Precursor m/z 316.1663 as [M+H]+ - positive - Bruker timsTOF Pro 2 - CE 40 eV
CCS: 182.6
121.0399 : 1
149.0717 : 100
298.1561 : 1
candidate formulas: C10H27ClN5O2P (-0.2 ppm), C8H23FN7O3P (+2.0 ppm), C17H21N3O3 (+2.3 ppm), C12H21F4N3O2 (+6.5 ppm), C10H26N3O6P (+9.8 ppm); 34 CHNOPSFCl formulas within 10 ppm
formula: C17H21N3O3
fragments: 149.0717 C8H9N2O+
rdbe: 9
smiles: Cc1cc(NC(=O)c2[nH]nc3c2CCCC3)ccc1OCCO
